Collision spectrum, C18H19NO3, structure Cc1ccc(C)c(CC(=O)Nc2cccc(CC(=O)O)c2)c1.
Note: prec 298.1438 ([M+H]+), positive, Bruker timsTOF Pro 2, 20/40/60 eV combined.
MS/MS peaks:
- +++ (above 30% of base peak): 91.055 115.055 117.070 119.086 145.065 252.139
- ++ (5-30%): 106.066 108.081
CCS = 171.8
